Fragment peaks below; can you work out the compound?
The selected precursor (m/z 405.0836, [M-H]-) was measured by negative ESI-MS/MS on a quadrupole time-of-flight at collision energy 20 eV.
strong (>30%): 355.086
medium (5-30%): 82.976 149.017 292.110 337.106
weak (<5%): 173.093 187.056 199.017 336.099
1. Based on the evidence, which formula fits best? C18H16F2N4O3S
2. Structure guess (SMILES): COC(=O)C(NC(=O)Cn1c(SC(F)F)nc2ccccc21)c1ccccn1
3. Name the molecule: methyl 2-(2-{2-[(difluoromethyl)sulfanyl]-1H-1,3-benzodiazol-1-yl}acetamido)-2-(pyridin-2-yl)acetate
